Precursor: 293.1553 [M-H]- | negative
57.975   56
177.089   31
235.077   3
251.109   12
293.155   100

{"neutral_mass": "294.1627", "formula": "C13H22N6S", "neutral_losses": "C3H6 (propene) to 251.109", "smiles": "CCCNc1nc(SCCC)nc2c1cnn2CCN", "instrument": "Orbitrap ID-X", "collision_energy": "NCE 20/45/60 merged"}
